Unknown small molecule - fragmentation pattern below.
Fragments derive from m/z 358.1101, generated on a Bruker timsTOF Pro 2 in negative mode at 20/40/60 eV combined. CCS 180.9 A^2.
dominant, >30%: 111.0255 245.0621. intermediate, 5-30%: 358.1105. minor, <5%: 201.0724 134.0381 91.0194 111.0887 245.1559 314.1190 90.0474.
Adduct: [M-H]-
Formula: C19H18FNO5
Smiles: O=C(O)C1COCCN1C(=O)c1cccc(COc2cccc(F)c2)c1
